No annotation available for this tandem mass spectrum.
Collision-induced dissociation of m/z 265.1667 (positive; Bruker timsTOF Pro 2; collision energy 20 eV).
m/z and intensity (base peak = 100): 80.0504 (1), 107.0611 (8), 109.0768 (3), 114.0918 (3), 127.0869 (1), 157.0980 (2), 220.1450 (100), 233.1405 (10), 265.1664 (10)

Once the [M+H]+ adduct is accounted for, M = 265.1667 - 1.0073 = 264.1594 Da.
Candidates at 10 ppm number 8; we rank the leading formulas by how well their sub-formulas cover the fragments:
C13H20N4O2 +3.0 ppm, 100%
C10H21FN4O3 -1.3 ppm, 92%
C11H25N2O3P -3.2 ppm, 13%
C12H24O6 +8.1 ppm, 8%
Scoring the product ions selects C13H20N4O2 (mass error +3.0 ppm, RDBE 6).
Working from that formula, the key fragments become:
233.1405 C12H17N4O+, loss of methanol (CH4O)
220.1450 C12H18N3O+, loss of formamide (or NH3 + CO) (CH3NO)
107.0611 C6H7N2+, loss of C7H14N2O2
Fragments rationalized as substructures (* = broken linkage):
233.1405 *CC1(C(N)=O)CCCN1Cc1cnc(C)nc1
220.1450 *C1(COC)CCCN1Cc1cnc(C)nc1
107.0611 *Cc1cnc(C)nc1
Conclusion: 2-(methoxymethyl)-1-[(2-methylpyrimidin-5-yl)methyl]pyrrolidine-2-carboxamide, C13H20N4O2, c1nc(C)ncc1CN1CCCC1(COC)C(N)=O.
WARNING: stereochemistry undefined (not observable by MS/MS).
